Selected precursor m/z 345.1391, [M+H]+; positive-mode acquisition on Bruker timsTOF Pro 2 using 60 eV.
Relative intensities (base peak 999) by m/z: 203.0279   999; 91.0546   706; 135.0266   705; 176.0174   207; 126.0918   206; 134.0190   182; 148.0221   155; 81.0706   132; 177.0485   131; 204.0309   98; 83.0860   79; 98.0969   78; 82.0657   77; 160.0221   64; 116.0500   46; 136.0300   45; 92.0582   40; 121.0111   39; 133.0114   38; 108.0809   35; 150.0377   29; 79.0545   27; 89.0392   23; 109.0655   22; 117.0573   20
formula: C17H20N4O2S
smiles: NC(=O)C1CCCCC1NC(=O)Nc1nc(-c2ccccc2)cs1
